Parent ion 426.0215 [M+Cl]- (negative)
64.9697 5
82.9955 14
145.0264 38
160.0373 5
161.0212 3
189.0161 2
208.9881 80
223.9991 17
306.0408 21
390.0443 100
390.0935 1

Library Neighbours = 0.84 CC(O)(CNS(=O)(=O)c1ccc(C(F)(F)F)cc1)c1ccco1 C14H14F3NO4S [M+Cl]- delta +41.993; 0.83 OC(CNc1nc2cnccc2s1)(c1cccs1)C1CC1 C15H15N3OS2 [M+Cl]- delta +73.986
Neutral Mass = 391.0524
Formula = C16H16F3NO3S2
Fragments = 390.0443 C16H15F3NO3S2-, 64.9697 HO2S-
Smiles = O=S(=O)(NCC(O)(c1cccs1)C1CC1)c1cccc(C(F)(F)F)c1
Instrument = Orbitrap ID-X
Collision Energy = stepped or merged NCE 15/20/60
